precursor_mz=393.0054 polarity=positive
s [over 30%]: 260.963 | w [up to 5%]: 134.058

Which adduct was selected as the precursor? [M+H]+. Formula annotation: C11H13IN4O4. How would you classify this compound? Nucleosides, nucleotides, and analogues > Pyrrolopyrimidine nucleosides and nucleotides. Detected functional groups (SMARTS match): alcohol; pyrimidine. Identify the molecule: 5-Iodotubercidin. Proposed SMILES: Nc1ncnc2c1c(I)cn2C1OC(CO)C(O)C1O. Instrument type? Orbitrap ID-X. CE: NCE 30.
